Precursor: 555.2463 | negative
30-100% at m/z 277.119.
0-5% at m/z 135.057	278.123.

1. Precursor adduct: [2M-H]-
2. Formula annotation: C14H18N2O4
3. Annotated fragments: 277.119 C14H17N2O4-; 135.057 C7H7N2O-
4. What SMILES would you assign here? O=C(N)c1ccccc1NC(=O)CC(C)(C)CC(=O)O
5. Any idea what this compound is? 4-[(2-carbamoylphenyl)carbamoyl]-3,3-dimethylbutanoic acid
6. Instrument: Bruker timsTOF Pro 2
7. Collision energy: 20 eV
8. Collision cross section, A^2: 230.3
